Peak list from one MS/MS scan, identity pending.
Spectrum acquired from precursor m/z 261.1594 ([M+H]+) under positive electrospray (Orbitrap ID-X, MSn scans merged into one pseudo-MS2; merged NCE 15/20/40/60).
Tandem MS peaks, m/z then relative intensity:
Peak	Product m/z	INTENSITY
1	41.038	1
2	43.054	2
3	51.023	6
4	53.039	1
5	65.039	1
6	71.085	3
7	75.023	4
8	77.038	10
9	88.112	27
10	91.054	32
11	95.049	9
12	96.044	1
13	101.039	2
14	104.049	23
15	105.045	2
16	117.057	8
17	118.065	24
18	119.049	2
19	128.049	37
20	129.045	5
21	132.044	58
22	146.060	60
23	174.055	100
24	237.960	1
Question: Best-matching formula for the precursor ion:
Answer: C15H21N2O2+
Question: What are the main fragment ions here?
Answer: 174.055 C10H8NO2+; 146.060 C9H8NO+; 128.049 C9H6N+; 118.065 C8H8N+; 117.057 C8H7N+; 88.112 C5H14N+; 77.038 C6H5+; 51.023 C4H3+
Question: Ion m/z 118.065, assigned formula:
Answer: C8H8N+
Question: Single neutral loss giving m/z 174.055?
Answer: C5H13N
Question: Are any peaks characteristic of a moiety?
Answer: 77.038 = phenyl
Question: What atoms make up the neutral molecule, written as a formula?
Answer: C15H20N2O2
Question: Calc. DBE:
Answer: 7
Question: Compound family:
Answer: Organoheterocyclic compounds > Indoles and derivatives > Indolyl carboxylic acids and derivatives
Question: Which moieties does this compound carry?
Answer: carboxylic acid, secondary amine, benzene ring, indole
Question: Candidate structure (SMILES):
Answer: CC(C)CCNC(C(=O)O)c1c[nH]c2ccccc12
Question: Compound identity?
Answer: 1H-indol-3-yl[(3-methylbutyl)amino]acetic acid
